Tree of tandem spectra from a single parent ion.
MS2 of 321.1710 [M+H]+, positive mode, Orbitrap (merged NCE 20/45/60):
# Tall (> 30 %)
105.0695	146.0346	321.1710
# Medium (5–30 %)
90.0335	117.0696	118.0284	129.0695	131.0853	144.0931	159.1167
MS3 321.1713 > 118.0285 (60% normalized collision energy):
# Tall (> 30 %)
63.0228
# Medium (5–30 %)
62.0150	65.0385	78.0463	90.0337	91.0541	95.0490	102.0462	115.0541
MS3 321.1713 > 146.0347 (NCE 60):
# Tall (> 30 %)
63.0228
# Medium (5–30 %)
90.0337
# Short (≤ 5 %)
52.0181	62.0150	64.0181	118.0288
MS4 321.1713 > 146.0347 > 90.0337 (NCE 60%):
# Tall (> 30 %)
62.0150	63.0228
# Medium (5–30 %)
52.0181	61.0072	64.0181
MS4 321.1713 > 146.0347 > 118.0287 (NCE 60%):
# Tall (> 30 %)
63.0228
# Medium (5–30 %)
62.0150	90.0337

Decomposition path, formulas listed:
C19H21N4O+ -(C12H17N)-> C7H4N3O+ -(CN2O)-> C6H4N+
C19H21N4O+ -(C12H17N)-> C7H4N3O+ -(N2)-> C7H4NO+
Formula	C19H20N4O
Smiles	Cc1ccccc1C1CCN(C(=O)c2ccc3n[nH]nc3c2)CC1
